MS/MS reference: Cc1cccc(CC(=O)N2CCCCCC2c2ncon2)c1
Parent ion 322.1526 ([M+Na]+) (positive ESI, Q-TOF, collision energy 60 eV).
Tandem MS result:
strong (>30%): 98.0972 [C6H12N+]
medium (5-30%): 77.0382 [C6H5+] 105.0695 [C8H9+] 177.0845
weak (<5%): 68.0485 [C4H6N+] 79.0533 [C6H7+] 81.0701 [C6H9+] 93.0576 [C6H7N+] 95.0513 [C6H7O+] 95.0629 [C5H7N2+] 96.0817 [C6H10N+] 116.0628 [C9H8+] 120.0804 [C8H10N+] 126.0323 [C7H5NNa+] 132.0557 [C7H6N3+] 165.0720
